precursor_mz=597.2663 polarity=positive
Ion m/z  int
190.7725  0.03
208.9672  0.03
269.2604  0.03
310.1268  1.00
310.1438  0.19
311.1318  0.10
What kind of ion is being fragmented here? [2M+Na]+. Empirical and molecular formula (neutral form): C14H17N5O2. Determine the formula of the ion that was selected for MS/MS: C28H34N10NaO4+. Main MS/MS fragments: 310.1268 C14H17N5NaO2+. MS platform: Bruker timsTOF Pro 2. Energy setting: 20/40/60 eV combined. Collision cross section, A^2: 236.9.
